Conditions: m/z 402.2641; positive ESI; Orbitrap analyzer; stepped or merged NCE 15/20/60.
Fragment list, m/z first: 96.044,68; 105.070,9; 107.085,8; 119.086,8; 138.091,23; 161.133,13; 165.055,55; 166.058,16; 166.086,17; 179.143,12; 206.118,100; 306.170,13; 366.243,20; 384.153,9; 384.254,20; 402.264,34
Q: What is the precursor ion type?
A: [M+H-H2O]+
Q: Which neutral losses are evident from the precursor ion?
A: H2O (water) to 384.254; H4O2 (two waters) to 366.243
Q: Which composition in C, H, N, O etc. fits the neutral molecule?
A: C24H37NO5
Q: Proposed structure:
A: CC1=CC2C=C(C)C(C)C3C(CC(C)C)NC(=O)C23C(=O)CC(O)C(O)C(O)CC1
Q: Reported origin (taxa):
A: Aspergillus flavipes, Ericameria laricifolia
